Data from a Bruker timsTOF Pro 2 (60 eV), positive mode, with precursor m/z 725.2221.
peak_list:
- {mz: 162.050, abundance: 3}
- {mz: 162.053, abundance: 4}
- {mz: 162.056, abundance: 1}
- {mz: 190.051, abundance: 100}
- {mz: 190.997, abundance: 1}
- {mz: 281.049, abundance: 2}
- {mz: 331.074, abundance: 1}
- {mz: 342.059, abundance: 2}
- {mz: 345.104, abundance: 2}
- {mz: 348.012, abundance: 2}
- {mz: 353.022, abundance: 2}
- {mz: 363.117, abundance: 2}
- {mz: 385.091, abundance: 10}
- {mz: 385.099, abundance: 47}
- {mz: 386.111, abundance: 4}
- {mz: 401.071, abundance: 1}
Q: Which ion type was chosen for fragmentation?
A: [2M+H]+
Q: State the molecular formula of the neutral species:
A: C18H16F2N2O4
Q: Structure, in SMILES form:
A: O=C(Nc1ccccc1OCC(F)F)c1cccc(N2CCOC2=O)c1
